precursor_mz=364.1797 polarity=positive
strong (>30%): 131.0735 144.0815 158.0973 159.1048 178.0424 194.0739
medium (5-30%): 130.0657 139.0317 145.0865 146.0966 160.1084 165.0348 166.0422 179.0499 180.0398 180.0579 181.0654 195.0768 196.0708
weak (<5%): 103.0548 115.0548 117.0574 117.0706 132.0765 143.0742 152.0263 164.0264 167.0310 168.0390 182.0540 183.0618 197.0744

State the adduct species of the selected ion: [M+H]+. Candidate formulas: C10H28ClFN7O2P (+2.6 ppm), C19H26ClN3O2 (+2.9 ppm), C9H24ClF2N9O2 (+4.0 ppm); 54 CHNOPSFCl formulas within 10 ppm. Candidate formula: C19H26ClN3O2. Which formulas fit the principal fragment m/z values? 194.0739 C11H13ClN+, 180.0579 C10H11ClN+, 178.0424 C10H9ClN+, 166.0422 C9H9ClN+, 159.1048 C11H13N+, 158.0973 C11H12N+, 144.0815 C10H10N+, 131.0735 C9H9N+. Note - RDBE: 8. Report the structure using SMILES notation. CC(=O)NC1CCCN(C(=O)CN2CCCc3ccc(Cl)c(C)c32)C1. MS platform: Bruker timsTOF Pro 2. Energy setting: 60 eV. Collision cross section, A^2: 185.8.
